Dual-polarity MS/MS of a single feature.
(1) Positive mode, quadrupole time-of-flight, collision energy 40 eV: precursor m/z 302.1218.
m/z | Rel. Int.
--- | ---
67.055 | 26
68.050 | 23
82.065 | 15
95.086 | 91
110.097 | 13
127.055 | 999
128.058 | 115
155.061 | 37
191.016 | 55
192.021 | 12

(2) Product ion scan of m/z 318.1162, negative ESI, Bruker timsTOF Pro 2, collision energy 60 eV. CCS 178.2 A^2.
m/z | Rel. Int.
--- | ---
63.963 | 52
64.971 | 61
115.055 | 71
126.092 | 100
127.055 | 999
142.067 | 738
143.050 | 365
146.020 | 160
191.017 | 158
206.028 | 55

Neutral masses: 319.1251 from 302.1218 as [M+H-H2O]+, 319.1235 from 318.1162 as [M-H]-.
Q: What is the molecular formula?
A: C17H21NO3S
Q: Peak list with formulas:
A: from the [M-H]- precursor, 191.017 C10H7O2S-, 146.020 C9H6S-, 127.055 C10H7-, 126.092 C7H12NO-, 64.971 HO2S-
Q: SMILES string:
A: O=S(=O)(NCC1CCCC(O)C1)c1ccc2ccccc2c1
